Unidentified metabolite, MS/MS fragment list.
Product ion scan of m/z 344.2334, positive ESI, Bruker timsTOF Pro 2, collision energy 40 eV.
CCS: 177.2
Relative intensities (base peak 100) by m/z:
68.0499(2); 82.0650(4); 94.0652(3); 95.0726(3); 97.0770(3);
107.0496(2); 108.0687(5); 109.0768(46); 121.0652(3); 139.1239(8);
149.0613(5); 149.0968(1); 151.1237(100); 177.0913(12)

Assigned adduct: [M+H]+. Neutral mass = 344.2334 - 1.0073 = 343.2261 Da.
19 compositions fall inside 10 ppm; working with C20H29N3O2 (+0.4 ppm; RDBE 8).
Here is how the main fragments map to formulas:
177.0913 C11H13O2+, loss of C9H17N3
151.1237 C9H15N2+, loss of C11H15NO2
149.0613 C9H9O2+, loss of C11H21N3
139.1239 C8H15N2+, loss of C12H15NO2
121.0652 C8H9O+, loss of C12H21N3O
109.0768 C6H9N2+, loss of C14H21NO2
108.0687 C6H8N2+, loss of C14H22NO2
97.0770 C5H9N2+, loss of C15H21NO2
Here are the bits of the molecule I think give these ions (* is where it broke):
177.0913 *C1CCOc2ccc(OCC)cc21
151.1237 *Cc1c(C)nn(CCC)c1C
139.1239 *c1c(C)nn(CCC)c1C
121.0652 *c1ccc(OCC)cc1*
The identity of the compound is c1(CNC2CCOc3ccc(OCC)cc32)c(C)nn(CCC)c1C, formula C20H29N3O2.
